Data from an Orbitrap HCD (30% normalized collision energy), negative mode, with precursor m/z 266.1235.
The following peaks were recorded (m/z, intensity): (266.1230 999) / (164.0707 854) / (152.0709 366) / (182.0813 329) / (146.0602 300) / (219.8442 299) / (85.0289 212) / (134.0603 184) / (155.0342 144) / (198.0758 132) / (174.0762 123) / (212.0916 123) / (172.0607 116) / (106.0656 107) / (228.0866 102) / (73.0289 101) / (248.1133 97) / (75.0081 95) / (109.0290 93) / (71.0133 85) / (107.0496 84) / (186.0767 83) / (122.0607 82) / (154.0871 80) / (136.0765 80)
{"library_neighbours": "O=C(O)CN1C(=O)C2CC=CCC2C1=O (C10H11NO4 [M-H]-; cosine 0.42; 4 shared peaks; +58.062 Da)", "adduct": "[M-H]-", "formula": "C10H21NO7", "fragments": "198.0758 C9H12NO4-, 182.0813 C9H12NO3-, 155.0342 C7H7O4-, 152.0709 C8H10NO2-, 85.0289 C4H5O2-", "rdbe": "1", "class": "Organooxygen compounds / Alcohols and polyols", "groups": "alcohol; secondary amine", "name": "voglibose", "smiles": "C1(NC(CO)CO)CC(O)(CO)C(O)C(O)C1O"}
